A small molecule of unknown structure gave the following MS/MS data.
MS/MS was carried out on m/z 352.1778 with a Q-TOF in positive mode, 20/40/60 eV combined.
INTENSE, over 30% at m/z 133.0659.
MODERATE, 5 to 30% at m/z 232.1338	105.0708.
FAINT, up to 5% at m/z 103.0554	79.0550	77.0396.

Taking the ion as [M+H]+, the neutral mass is 352.1778 - 1.0073 = 351.1705 Da.
Mass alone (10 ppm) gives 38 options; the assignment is C19H21N5O2, error +2.8 ppm, RDBE 12.
Annotated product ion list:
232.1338 C14H18NO2+, loss of C5H4N4
133.0659 C9H9O+, loss of C10H13N5O
105.0708 C8H9+, loss of C11H13N5O2
Compound: c12cnccn1c(C1CC(OC)CN1Cc1ccc3c(c1)CCO3)nn2; Formula: C19H21N5O2
